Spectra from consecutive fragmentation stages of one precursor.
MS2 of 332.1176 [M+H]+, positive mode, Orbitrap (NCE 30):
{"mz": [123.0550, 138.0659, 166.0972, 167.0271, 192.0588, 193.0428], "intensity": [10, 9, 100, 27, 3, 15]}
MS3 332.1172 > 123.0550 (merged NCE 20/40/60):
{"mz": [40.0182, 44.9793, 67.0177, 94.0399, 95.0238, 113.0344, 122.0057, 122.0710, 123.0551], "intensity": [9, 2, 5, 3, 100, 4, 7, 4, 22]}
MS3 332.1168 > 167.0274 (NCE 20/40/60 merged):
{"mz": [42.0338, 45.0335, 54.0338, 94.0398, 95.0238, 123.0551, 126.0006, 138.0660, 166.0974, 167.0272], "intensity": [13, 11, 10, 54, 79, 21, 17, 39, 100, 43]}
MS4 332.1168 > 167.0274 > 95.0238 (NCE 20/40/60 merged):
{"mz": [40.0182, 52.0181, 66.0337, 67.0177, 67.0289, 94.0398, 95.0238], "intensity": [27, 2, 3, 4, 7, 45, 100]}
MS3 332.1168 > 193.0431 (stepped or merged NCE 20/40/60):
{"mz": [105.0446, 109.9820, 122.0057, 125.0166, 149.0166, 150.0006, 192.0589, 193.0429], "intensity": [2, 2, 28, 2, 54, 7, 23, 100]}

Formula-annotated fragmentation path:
C15H18N5O2S+ -(C9H11N3OS)-> C6H7N2O+
C15H18N5O2S+ -(C8H11N3O)-> C7H7N2OS+ -(C3H4S)-> C4H3N2O+
C15H18N5O2S+ -(C6H9N3O)-> C9H9N2OS+
Give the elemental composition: C15H17N5O2S. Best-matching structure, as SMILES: CCn1nccc1C(=O)NCCn1c(C)nc2sccc2c1=O.
